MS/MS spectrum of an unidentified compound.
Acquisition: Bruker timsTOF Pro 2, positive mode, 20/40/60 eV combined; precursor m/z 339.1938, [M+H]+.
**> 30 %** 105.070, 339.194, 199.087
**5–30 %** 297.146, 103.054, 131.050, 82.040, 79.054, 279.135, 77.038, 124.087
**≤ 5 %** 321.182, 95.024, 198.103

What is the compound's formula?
C18H22N6O
Elucidated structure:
CC(C)n1ncnc1CNC(=O)c1ccn(CCc2ccccc2)n1
